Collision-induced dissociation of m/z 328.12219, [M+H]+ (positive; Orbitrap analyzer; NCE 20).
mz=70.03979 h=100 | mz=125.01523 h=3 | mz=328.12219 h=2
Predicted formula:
C18H18ClN3O
Which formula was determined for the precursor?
C18H19ClN3O+
Compound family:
Linear 1,3-diarylpropanoids
What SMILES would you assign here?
CC(O)(c1ccccc1)C(Cc1ccc(Cl)cc1)n1cncn1
Proposed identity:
Brassinazole
